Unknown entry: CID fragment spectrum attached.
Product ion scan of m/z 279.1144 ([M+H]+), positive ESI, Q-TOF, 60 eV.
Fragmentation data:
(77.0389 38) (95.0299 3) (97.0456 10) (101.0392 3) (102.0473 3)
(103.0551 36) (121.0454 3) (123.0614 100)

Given [M+H]+, one obtains M = 279.1144 - 1.0073 = 278.1071 Da.
Neutral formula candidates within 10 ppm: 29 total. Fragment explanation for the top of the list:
C14H15FN2O3 +1.6 ppm, 100%
C8H16FN6O2P +5.3 ppm, 100%
C7H12F2N8O2 +7.2 ppm, 100%
C12H12F2N6 -7.3 ppm, 100%
C14H15F5 -8.2 ppm, 98%
On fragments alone C14H15FN2O3 and C12H12F2N6 are a draw. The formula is C14H15FN2O3 (+1.6 ppm, RDBE 8).
Assign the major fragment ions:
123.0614 C8H8F+, loss of C6H8N2O3
121.0454 C8H6F+, loss of C6H10N2O3
97.0456 C6H6F+, loss of C8H10N2O3
77.0389 C6H5+, loss of C8H11FN2O3; phenyl
Verdict: Cc1ccc(F)c(CN(C)Cc2nc(C(=O)O)co2)c1 (formula C14H15FN2O3).
